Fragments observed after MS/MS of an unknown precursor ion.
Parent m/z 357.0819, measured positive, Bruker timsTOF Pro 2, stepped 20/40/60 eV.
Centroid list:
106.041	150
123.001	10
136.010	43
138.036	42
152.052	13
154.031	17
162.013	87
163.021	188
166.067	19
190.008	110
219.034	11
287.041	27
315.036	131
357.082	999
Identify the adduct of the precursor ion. [M+H]+. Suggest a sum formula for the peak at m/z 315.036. C14H8FN4O2S+. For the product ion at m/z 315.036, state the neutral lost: C3H6. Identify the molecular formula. C17H13FN4O2S. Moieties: amide, benzene ring, thiazole, pyrimidine, aryl fluoride. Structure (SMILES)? CC1CN(C(=O)c2cnc(-c3ncccn3)s2)c2cccc(F)c2O1.
